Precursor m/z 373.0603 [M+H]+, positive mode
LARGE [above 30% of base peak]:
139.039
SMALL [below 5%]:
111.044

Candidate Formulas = C16H12N4O5S (+0.5 ppm), C18H13ClF4O2 (-2.7 ppm), C7H17ClF3N6O2PS (+4.9 ppm); 96 CHNOPSFCl formulas within 5 ppm
Formula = C16H12N4O5S
Smiles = COC(=O)c1ccc(CSc2n[nH]c(=O)c3cc(-c4ccco4)nn23)o1
Name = METHYL 5-({[2-(FURAN-2-YL)-4-OXO-4H,5H-PYRAZOLO[1,5-D][1,2,4]TRIAZIN-7-YL]SULFANYL}METHYL)FURAN-2-CARBOXYLATE
Instrument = Orbitrap ID-X
Collision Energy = NCE 20%
